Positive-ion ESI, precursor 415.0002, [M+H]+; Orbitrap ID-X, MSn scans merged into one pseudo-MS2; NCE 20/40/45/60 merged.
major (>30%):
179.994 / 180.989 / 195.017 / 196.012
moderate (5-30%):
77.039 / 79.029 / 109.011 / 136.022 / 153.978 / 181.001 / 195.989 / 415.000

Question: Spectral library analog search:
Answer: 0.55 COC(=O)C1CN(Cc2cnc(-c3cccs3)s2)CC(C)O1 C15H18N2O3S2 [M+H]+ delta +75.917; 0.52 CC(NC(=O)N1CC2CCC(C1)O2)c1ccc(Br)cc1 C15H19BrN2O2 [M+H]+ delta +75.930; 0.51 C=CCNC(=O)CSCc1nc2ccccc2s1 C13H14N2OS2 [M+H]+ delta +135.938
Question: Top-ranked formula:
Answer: C16H15ClN2O3S3
Question: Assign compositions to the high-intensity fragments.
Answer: 196.012 C8H8N2S2+; 180.989 C7H5N2S2+; 179.994 C8H6NS2+; 153.978 C6H4NS2+; 136.022 C7H6NS+
Question: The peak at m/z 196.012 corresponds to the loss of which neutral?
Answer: C8H8ClO3S
Question: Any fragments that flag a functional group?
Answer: 77.039 = phenyl
Question: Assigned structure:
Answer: CSc1nc2ccc(S(=O)(=O)NCCOc3ccc(Cl)cc3)cc2s1
